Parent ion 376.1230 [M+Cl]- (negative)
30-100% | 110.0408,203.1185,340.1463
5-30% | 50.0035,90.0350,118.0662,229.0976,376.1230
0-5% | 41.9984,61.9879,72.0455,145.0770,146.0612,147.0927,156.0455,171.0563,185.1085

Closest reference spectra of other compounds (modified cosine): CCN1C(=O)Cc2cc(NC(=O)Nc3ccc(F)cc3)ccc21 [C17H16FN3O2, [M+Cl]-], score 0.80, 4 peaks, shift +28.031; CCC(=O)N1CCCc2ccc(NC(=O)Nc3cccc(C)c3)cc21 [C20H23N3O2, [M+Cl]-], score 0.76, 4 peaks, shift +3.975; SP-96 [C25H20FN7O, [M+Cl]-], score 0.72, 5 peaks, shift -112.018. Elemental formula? C19H20FN3O2. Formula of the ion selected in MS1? C19H20ClFN3O2-. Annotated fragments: 340.1463 C19H19FN3O2-; 229.0976 C13H13N2O2-; 203.1185 C12H15N2O-; 118.0662 C8H8N-; 110.0408 C6H5FN-; 90.0350 C6H4N-; 50.0035 C3N-; 41.9984 CNO-. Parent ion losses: ClH (hydrogen chloride) to 340.1463. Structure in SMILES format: CCC(=O)N1CCc2ccc(NC(=O)Nc3ccccc3F)cc2C1. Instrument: Orbitrap ID-X, MSn scans merged into one pseudo-MS2. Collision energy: stepped or merged NCE 15/20/40/60.
